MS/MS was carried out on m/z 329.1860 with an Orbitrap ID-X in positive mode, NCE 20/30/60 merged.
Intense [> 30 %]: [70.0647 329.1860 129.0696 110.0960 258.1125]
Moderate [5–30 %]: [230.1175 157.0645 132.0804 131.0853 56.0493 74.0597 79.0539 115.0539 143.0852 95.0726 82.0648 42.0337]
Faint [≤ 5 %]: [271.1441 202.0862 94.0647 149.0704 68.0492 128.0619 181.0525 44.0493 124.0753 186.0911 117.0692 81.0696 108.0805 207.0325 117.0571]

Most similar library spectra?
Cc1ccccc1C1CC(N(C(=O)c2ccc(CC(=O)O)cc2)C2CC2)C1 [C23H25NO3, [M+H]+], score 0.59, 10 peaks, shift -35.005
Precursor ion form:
[M+H]+
What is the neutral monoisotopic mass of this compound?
328.1787
Neutral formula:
C19H24N2O3
Annotated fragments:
129.0696 C10H9+; 110.0960 C7H12N+; 70.0647 C4H8N+
Diagnostic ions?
70.0647 = pyrrolinium (proline/pyrrolidine immonium)
In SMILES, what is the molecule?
CN(CC(O)CN1C(=O)CC2(CCc3ccccc32)C1=O)C1CC1
Molecule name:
1'-{3-[cyclopropyl(methyl)amino]-2-hydroxypropyl}-2,3-dihydrospiro[indene-1,3'-pyrrolidine]-2',5'-dione
